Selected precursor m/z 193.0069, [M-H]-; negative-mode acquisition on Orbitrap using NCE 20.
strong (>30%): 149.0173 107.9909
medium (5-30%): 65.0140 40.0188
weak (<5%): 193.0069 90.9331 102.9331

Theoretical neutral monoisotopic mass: 194.0150. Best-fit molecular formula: C8H6N2O2S. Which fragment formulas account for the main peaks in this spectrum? 149.0173 C7H5N2S-, 65.0140 C3HN2-. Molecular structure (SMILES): c1c(C(=O)O)n[nH]c1-c1cccs1.
